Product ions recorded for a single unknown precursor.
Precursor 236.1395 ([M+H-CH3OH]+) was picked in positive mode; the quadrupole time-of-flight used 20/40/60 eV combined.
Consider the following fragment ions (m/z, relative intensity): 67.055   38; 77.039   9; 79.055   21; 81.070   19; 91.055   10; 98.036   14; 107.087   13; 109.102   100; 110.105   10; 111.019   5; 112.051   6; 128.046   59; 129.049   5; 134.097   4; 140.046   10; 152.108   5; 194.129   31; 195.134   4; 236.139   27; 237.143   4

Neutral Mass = 267.1583
Precursor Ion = C12H18N3O2+
Fragments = 128.046 C4H6N3O2+, 109.102 C8H13+, 67.055 C5H7+
Formula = C13H21N3O3
Rdbe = 5
Groups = amide, methoxy
Smiles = COC1(CNC(=O)c2noc(C)n2)CCCCCC1
